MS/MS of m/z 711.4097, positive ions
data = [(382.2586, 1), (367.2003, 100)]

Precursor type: [2M+Na]+
Formula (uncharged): C20H28N2O3
Which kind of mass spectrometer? Bruker timsTOF Pro 2
Collision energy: 20 eV
CCS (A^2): 265.5
